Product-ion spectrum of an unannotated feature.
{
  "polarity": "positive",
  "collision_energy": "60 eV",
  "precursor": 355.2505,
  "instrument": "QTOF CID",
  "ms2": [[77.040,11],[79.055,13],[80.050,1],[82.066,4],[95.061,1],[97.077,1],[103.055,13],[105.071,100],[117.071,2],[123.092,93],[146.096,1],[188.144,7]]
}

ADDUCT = [M+H]+
NEUTRAL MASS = 354.2420
FRAGMENTS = 123.092 C7H11N2+, 105.071 C8H9+, 103.055 C8H7+, 79.055 C6H7+, 77.040 C6H5+
DIAGNOSTIC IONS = 77.040 = phenyl
FORMULA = C21H30N4O
SMILES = Cc1n[nH]c(C)c1C(C)C(=O)NC1CCN(CCc2ccccc2)CC1
NAME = 2-(3,5-dimethyl-1H-pyrazol-4-yl)-N-[1-(2-phenylethyl)piperidin-4-yl]propanamide
